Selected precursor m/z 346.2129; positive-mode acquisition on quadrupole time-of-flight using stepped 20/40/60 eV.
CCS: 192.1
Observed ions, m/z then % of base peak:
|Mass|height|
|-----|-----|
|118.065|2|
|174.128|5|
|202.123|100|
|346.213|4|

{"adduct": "[M+H]+", "formula": "C19H27N3O3", "rdbe": "8", "smiles": "COCC(=O)NC1CN(C(=O)c2ccc(N3CCCCCC3)cc2)C1"}
